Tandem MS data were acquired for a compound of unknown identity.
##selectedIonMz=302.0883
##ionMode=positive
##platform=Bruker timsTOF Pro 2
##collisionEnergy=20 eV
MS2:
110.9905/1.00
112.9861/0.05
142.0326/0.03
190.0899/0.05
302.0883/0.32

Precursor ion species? [M+H]+. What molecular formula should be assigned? C13H19NO3S2. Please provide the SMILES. CN(C(=O)c1ccsc1)C1CCCCC1S(C)(=O)=O. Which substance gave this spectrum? N-(2-methanesulfonylcyclohexyl)-N-methylthiophene-3-carboxamide.
